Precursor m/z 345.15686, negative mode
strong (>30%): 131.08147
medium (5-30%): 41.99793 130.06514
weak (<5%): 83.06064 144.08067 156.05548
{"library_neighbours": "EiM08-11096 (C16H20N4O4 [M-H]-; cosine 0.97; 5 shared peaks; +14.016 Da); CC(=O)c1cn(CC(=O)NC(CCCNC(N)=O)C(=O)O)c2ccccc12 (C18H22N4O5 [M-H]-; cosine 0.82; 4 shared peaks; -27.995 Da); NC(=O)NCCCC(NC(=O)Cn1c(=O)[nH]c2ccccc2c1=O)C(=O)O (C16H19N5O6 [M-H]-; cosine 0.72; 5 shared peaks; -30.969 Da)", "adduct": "[M-H]-", "candidate_formulas": "C17H22N4O4 (+0.1 ppm), C17H30O3S2 (+1.4 ppm), C10H22N10O2S (-1.9 ppm), C18H23FN4S (+4.0 ppm), C10H19FN10O3 (+4.5 ppm); 29 CHNOPSFCl formulas within 5 ppm", "formula": "C17H22N4O4", "fragments": "41.99793 CNO-", "smiles": "Cc1cccc2c1ccn2CC(=O)NC(CCCNC(N)=O)C(=O)O", "instrument": "Orbitrap ID-X", "collision_energy": "NCE 60%"}
